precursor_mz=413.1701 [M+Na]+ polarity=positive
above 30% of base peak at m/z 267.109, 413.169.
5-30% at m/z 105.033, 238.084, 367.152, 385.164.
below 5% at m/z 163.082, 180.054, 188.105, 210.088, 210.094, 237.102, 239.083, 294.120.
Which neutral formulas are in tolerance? C21H22N6O2 (+1.2 ppm), C15H28Cl2N8 (-1.3 ppm), C13H32ClFN6S2 (+1.6 ppm), C20H29ClF2O3 (+9.1 ppm); 102 CHNOPSFCl formulas within 10 ppm. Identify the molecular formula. C21H22N6O2. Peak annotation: 267.109 C14H16N2NaO2+; 238.084 C13H13NNaO2+; 105.033 C7H5O+. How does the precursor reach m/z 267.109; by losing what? C7H6N4. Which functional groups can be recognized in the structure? amide, benzene ring, piperidine. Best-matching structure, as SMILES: O=C(NCc1nnnn1-c1ccccc1)C1CCCCN1C(=O)c1ccccc1. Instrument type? Bruker timsTOF Pro 2. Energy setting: 20/40/60 eV combined. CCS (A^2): 200.6.
